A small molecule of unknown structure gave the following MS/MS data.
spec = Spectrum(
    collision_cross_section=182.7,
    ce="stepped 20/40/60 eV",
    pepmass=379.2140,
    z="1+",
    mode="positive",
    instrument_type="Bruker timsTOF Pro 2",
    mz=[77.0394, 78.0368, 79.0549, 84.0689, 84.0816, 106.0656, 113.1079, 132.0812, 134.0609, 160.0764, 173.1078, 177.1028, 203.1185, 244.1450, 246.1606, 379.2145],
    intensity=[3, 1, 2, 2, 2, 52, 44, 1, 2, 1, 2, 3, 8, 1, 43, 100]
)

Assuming [M+H]+, what neutral mass results? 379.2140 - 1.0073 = 378.2067 Da.
Of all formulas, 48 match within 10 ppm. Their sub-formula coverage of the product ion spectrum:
C19H27FN4O3 0.0 ppm, 96%
C22H26N4O2 +3.0 ppm, 96%
C19H30N4O2S -5.9 ppm, 96%
C15H23FN10O +7.1 ppm, 96%
Result: C22H26N4O2 (+3.0 ppm, RDBE 12). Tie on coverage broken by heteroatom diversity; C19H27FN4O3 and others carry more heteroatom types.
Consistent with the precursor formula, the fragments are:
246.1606 C14H20N3O+, loss of C8H7NO
203.1185 C12H15N2O+, loss of C10H12N2O
113.1079 C6H13N2+, loss of C16H14N2O2
106.0656 C7H8N+, loss of C15H19N3O2
Fragments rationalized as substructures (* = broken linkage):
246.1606 *N1CCN(C2CCN(c3ccccc3)C2=O)CC1
106.0656 *CCc1ccncc1
The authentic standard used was 1-phenyl-3-{4-[3-(pyridin-4-yl)propanoyl]piperazin-1-yl}pyrrolidin-2-one, C22H26N4O2, SMILES O=C(CCc1ccncc1)N1CCN(C2CCN(c3ccccc3)C2=O)CC1.
